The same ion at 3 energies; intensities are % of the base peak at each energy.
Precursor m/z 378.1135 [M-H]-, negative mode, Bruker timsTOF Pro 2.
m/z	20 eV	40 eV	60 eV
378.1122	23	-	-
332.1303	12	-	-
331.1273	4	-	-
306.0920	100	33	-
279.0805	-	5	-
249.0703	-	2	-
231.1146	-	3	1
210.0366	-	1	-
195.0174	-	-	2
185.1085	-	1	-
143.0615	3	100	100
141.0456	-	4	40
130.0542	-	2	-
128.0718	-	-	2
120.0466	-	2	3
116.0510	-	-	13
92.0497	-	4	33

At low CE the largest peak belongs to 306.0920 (C14H16N3O3S-); by high CE, 143.0615 (C9H7N2-) is largest.
Identify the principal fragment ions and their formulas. 306.0920 C14H16N3O3S-, 143.0615 C9H7N2-, 141.0456 C9H5N2-, 116.0510 C8H6N-, 92.0497 C6H6N-. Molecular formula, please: C17H21N3O5S. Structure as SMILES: O=C(O)CCN(C1CCOCC1)S(=O)(=O)c1cnn(-c2ccccc2)c1. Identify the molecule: 3-[N-(oxan-4-yl)-1-phenyl-1H-pyrazole-4-sulfonamido]propanoic acid.
